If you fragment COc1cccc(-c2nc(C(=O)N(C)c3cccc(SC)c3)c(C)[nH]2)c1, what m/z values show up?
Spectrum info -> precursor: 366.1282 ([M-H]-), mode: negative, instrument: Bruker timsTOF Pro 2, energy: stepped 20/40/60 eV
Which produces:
picco 366.1284 int. 999 | picco 137.0308 int. 360 | picco 136.0231 int. 301 | picco 152.0543 int. 165 | picco 293.0763 int. 72 | picco 309.1071 int. 42 | picco 172.0644 int. 39 | picco 139.0225 int. 37 | picco 278.0518 int. 35 | picco 351.1049 int. 31 | picco 186.0799 int. 27 | picco 123.9986 int. 26 | picco 279.0593 int. 24 | picco 200.0586 int. 24
CCS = 186.0
